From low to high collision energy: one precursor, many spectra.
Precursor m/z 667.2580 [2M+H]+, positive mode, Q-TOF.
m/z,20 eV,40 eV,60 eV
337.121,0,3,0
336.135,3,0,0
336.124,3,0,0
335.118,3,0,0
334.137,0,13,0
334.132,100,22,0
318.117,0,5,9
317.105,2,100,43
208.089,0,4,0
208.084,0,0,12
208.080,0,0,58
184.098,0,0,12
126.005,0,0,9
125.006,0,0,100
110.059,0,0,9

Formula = C15H19N5O2S
Smiles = Cc1csc(C(=O)N2CCC(n3cnc(C(N)=O)c3N)CC2)c1
